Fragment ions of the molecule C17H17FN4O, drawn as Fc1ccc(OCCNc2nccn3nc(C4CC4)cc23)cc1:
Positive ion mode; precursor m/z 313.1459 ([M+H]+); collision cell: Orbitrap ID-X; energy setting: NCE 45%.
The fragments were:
Peak m/z:
107.061 120.056 134.071 135.079 139.056 146.072 158.072 159.067 159.080 160.087 173.083 174.090 175.098 187.098 201.114 313.146
Rel. Int.:
4 6 31 30 4 10 4 4 4 8 20 39 5 10 100 7
assignment:
- [C6H6N3+] - - [C8H8FO+] [C8H8N3+] [C9H8N3+] [C8H7N4+] - [C9H10N3+] [C9H9N4+] - [C9H11N4+] [C10H11N4+] [C11H13N4+] [C17H18FN4O+]
